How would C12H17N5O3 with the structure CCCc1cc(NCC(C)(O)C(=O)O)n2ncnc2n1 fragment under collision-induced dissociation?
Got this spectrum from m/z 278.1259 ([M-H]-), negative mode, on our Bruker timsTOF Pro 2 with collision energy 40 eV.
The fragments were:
83.037	65
135.067	12 = C6H7N4-
161.083	6 = C8H9N4-
176.094	100 = C8H10N5-
CCS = 170.1
